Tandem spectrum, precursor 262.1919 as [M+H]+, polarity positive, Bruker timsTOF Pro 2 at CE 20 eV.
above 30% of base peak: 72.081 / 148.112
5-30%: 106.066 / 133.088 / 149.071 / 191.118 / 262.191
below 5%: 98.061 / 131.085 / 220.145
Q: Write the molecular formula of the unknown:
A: C15H23N3O
Q: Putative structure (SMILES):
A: CC(C)Nc1cccc(CNC(=O)N(C)C2CC2)c1
